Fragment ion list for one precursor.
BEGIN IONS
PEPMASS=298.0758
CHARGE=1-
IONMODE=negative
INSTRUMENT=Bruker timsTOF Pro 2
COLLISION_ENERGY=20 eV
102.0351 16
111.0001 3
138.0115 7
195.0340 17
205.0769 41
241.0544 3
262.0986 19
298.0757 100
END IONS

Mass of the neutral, [M-H]- basis: 298.0758 + 1.0073 = 299.0831 Da
Accurate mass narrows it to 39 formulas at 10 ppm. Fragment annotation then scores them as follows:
C11H11F2N5O3 +0.3 ppm, 82%
C16H14ClN3O +1.8 ppm, 97%
C15H14N3O2P +2.4 ppm, 82%
C9H11ClFN9 +7.0 ppm, 84%
C16H14ClN3O is favoured by the fragmentation data (+1.8 ppm; RDBE 11).
Reading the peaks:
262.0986 C16H12N3O-, loss of hydrogen chloride (ClH)
205.0769 C14H9N2-, loss of C2H4ClNO
195.0340 C9H8ClN2O-, loss of C7H5N
138.0115 C7H5ClN-, loss of C9H8N2O
102.0351 C7H4N-, loss of C9H9ClN2O
All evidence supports C16H14ClN3O with the connectivity CNC(=O)c1ccc(NCc2ccc(C#N)cc2)cc1Cl.
